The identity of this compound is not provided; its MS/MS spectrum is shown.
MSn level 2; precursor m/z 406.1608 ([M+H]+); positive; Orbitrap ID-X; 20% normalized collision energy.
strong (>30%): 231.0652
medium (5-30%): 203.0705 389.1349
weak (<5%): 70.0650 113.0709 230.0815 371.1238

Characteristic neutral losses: H3N (ammonia) to 389.1349
Elemental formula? C19H23N3O7
Assigned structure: Cc1cc(O)c2c(C)c(CC(=O)NC(CCCNC(N)=O)C(=O)O)c(=O)oc2c1
Proper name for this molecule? EiM07-28518
